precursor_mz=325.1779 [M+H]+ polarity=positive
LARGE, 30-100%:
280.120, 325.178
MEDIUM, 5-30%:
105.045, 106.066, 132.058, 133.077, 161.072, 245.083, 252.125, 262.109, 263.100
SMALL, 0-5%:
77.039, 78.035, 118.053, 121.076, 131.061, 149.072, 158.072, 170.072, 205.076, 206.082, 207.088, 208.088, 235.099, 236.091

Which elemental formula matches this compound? C17H20N6O. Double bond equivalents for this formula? 11. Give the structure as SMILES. CN(C)C(=O)c1c[nH]nc1C1CCCN(c2cccnc2C#N)C1. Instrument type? Bruker timsTOF Pro 2. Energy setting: stepped 20/40/60 eV. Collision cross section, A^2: 174.2.
